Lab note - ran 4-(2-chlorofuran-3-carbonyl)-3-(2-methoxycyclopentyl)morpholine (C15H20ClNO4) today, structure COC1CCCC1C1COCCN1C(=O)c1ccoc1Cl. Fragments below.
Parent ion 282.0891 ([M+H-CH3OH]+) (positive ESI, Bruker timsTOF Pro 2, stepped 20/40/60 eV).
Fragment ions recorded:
MZ=282.090 | intensity=49
MZ=214.026 | intensity=23
MZ=176.071 | intensity=2
MZ=172.016 | intensity=11
MZ=128.974 | intensity=100
MZ=100.979 | intensity=2
MZ=86.964 | intensity=16
MZ=72.984 | intensity=7
CCS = 164.7
